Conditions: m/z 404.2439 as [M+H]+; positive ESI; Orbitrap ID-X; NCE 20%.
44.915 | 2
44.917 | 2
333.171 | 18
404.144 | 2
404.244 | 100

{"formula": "C24H29N5O", "smiles": "c1(N2CCCC(C(=O)NCC3CC3)C2)nccn2nc(-c3ccc(C)cc3C)cc12"}
